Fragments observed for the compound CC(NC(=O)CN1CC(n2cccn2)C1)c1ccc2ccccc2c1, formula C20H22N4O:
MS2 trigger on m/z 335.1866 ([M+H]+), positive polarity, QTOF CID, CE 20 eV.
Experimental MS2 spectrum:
113.0711 / 5.9 = C5H9N2O+
136.0871 / 3.6 = C7H10N3+
155.0860 / 100.0 = C12H11+
181.1088 / 33.3 = C8H13N4O+
335.1871 / 21.4 = C20H23N4O+
CCS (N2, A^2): 183.8
